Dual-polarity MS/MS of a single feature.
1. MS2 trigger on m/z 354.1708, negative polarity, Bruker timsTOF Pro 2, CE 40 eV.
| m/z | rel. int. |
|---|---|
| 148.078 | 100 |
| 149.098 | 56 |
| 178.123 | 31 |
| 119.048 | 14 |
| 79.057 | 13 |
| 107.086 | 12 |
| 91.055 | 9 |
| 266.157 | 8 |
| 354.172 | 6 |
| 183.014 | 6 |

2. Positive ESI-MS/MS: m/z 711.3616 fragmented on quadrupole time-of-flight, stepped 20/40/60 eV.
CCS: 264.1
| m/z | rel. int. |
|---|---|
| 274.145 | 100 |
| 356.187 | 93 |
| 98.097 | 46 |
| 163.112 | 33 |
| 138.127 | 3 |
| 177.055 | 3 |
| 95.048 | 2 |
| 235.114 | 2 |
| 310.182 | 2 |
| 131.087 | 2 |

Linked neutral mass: 355.1781 from 354.1708 as [M-H]-; 355.1772 from 711.3616 as [2M+H]+
{"formula": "C21H25NO4", "fragments": "from the [2M+H]+ precursor, 356.187 C21H26NO4+; 274.145 C16H20NO3+; 163.112 C11H15O+; 138.127 C9H16N+; 98.097 C6H12N+", "smiles": "C1CCCCN(C(=O)CCc2ccc(C(=O)O)cc2)C1c1ccc(C)o1", "name": "4-{3-[2-(5-methylfuran-2-yl)azepan-1-yl]-3-oxopropyl}benzoic acid"}
